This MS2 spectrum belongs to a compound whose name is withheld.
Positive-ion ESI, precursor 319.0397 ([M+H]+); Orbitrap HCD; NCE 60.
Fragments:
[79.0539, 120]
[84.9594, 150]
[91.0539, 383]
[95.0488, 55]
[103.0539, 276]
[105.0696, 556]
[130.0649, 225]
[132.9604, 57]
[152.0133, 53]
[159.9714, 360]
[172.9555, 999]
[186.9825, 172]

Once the [M+H]+ adduct is accounted for, M = 319.0397 - 1.0073 = 318.0324 Da.
Even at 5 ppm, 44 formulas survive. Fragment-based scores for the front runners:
C15H12ClN2O2P -0.2 ppm, 96%
C6H10Cl2F2N8O +0.5 ppm, 96%
C11H11FN2O6S +0.7 ppm, 94%
C16H12Cl2N2O -0.8 ppm, 96%
C11H9ClF2N4O3 -2.2 ppm, 94%
Result: C16H12Cl2N2O (-0.8 ppm, RDBE 11). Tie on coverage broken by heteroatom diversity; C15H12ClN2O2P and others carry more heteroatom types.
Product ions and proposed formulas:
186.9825 C7H5Cl2N2+, loss of C9H8O
105.0696 C8H9+, loss of C8H4Cl2N2O
103.0539 C8H7+, loss of C8H6Cl2N2O
91.0539 C7H7+, loss of C9H6Cl2N2O; benzyl/tropylium
79.0539 C6H7+, loss of C10H6Cl2N2O
For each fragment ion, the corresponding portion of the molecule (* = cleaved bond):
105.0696 *CCc1ccccc1
103.0539 *CCc1ccccc1
91.0539 *Cc1ccccc1
79.0539 *c1ccccc1
This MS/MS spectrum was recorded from Clc1ccc(-c2nnc(CCc3ccccc3)o2)c(Cl)c1, which has the formula C16H12Cl2N2O.
